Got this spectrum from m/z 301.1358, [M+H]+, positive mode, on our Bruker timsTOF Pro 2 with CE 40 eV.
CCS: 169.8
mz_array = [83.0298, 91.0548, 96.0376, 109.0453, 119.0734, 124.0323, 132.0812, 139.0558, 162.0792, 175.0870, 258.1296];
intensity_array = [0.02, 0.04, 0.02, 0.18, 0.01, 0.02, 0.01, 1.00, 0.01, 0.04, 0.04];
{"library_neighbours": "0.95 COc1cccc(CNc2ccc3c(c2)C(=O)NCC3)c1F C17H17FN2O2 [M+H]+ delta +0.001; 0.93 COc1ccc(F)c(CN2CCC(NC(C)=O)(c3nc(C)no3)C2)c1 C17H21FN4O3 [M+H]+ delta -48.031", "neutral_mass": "300.1274", "candidate_formulas": "C17H20N2OS (-3.7 ppm), C17H17FN2O2 (+3.7 ppm), C10H25N2O4PS (+4.2 ppm), C10H14F2N8O (+8.9 ppm), C7H21FN8S2 (-9.8 ppm); 39 CHNOPSFCl formulas within 10 ppm", "formula": "C17H17FN2O2", "precursor_ion": "C17H18FN2O2+", "fragments": "175.0870 C10H11N2O+, 139.0558 C8H8FO+, 109.0453 C7H6F+", "diagnostic_ions": "109.0453 = fluorobenzyl", "rdbe": "10", "groups": "lactam, methoxy, aniline nitrogen, benzene ring, aryl fluoride", "smiles": "COc1ccc(F)c(CNc2ccc3c(c2)C(=O)NCC3)c1", "name": "7-{[(2-fluoro-5-methoxyphenyl)methyl]amino}-1,2,3,4-tetrahydroisoquinolin-1-one"}
